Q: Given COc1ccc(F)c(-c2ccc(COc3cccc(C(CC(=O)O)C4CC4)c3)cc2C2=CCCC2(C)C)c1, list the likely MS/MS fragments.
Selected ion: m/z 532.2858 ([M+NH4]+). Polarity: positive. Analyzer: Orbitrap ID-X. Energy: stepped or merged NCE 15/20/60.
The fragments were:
227.0866;16
234.1037;5
253.1024;54
274.1345;6
289.1589;14
309.1648;100
